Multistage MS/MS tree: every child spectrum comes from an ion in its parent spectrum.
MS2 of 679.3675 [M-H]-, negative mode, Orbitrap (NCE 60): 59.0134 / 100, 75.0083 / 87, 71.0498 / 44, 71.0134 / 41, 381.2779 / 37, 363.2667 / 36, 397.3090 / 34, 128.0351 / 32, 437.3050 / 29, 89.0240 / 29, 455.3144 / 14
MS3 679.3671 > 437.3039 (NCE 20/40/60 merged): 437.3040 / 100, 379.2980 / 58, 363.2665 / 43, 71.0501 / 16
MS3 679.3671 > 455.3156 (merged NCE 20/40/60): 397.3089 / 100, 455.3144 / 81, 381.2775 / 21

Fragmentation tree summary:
C36H55O12- -(C7H14O9)-> C29H41O3-
C36H55O12- -(C7H12O8)-> C29H43O4-
Formula	C36H56O12
Smiles	CC1CCC2(C(=O)OC3OC(CO)C(O)C(O)C3O)CCC3(C)C(=CCC4C5(C)CC(O)C(O)C(C)(C(=O)O)C5CCC43C)C2C1(C)O
Name	Suavissimoside R1
Reported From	Rubus rigidus, Rubus ellipticus, among others
